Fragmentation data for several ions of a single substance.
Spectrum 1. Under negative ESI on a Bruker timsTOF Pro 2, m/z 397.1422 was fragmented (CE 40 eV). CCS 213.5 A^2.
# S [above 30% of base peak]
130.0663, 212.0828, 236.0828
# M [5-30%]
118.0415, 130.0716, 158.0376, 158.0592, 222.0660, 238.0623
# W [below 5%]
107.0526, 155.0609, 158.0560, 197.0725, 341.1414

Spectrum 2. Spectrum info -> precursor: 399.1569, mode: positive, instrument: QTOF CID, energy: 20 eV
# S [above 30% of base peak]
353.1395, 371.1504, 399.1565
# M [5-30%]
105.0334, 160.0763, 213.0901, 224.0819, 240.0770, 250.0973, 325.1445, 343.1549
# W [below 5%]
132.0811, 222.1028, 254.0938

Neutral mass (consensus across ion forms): 398.1495 from 397.1422 as [M-H]-; 398.1496 from 399.1569 as [M+H]+
{"formula": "C22H18N6O2", "fragments": "from the [M-H]- precursor, 238.0623 C13H8N3O2-, 222.0660 C13H8N3O-, 212.0828 C12H10N3O-, 197.0725 C12H9N2O-, 118.0415 C6H4N3-", "smiles": "Cc1cccc(-n2cc(C(=O)Nc3ccc(NC(=O)c4ccccc4)nc3)nn2)c1"}
